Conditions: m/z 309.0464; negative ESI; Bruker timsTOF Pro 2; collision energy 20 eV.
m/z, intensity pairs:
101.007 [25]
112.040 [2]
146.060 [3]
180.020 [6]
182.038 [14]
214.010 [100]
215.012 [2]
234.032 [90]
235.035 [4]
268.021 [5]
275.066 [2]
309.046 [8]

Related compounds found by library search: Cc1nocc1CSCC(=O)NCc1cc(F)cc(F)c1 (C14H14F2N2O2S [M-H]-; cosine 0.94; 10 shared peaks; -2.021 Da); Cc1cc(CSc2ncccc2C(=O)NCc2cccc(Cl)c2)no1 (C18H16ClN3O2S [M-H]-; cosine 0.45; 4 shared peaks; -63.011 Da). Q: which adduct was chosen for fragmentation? [M-H]-. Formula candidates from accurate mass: C14H15ClN2O2S (-1.9 ppm), C7H12ClFN8OS (+3.0 ppm), C18H12FO2P (-7.2 ppm), C14H14O6S (+8.3 ppm), C16H11N2O3P (+9.5 ppm); 81 CHNOPSFCl formulas within 10 ppm. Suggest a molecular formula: C14H15ClN2O2S. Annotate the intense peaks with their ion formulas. 214.010 C9H9ClNOS-, 182.038 C9H9ClNO-, 101.007 C4H5OS-. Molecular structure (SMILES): Cc1nocc1CSCC(=O)NCc1cccc(Cl)c1.
